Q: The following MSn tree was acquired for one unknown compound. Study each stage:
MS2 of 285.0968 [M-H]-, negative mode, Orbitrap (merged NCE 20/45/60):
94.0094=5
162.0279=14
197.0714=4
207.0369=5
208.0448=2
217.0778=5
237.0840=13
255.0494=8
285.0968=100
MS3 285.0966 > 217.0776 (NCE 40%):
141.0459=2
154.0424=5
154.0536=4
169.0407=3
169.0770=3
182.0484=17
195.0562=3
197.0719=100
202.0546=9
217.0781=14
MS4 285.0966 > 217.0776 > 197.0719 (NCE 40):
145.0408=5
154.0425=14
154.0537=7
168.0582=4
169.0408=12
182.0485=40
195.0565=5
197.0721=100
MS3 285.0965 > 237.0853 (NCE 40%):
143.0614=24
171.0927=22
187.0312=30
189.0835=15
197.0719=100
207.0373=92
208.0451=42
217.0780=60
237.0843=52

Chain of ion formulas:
C12H12F3N4O- -(FHN2)-> C12H11F2N2O-
Formula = C12H13F3N4O
Smiles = CCC(C)C1=NN(c2ccc(C(F)(F)F)nn2)C(=O)C1
